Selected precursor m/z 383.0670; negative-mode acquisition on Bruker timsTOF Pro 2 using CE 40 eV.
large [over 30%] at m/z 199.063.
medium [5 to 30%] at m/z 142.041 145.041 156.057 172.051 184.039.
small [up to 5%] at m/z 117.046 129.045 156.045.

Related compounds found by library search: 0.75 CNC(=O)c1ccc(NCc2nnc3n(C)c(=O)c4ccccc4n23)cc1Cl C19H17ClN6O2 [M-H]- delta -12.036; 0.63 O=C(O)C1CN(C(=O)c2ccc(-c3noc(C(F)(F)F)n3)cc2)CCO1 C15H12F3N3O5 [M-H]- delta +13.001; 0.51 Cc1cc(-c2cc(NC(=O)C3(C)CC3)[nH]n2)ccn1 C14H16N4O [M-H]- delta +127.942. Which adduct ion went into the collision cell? [M-H]-. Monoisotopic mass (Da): 384.0738. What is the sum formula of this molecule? C17H13ClN6O3. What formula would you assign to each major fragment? 199.063 C10H7N4O-. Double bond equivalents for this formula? 14. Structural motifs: aniline nitrogen; nitro; benzene ring; pyrimidine; aryl chloride. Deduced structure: c1ccc2c(=O)n(C)c3nnc(CNc4ccc(Cl)c([N+](=O)[O-])c4)n3c2c1.
